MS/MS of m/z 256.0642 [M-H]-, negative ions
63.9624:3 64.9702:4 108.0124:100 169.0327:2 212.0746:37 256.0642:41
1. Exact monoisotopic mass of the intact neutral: 257.0722
2. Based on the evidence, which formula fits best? C11H15NO4S
3. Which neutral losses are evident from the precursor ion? CO2 (carbon dioxide) to 212.0746
4. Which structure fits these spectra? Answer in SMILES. c1(S(=O)(=O)N(C)C)cc(C(=O)O)cc(C)c1C
5. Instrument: Orbitrap ID-X
6. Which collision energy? 20% (normalized)
